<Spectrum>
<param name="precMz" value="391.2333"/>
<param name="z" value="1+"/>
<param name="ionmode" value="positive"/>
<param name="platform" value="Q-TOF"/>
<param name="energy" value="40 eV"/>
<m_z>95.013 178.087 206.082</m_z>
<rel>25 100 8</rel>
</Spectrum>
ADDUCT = [M+H]+
FORMULA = C20H30N4O4
SMILES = CC(C)NC(=O)CN1CCN(C(=O)C2CCCCN2C(=O)c2ccco2)CC1
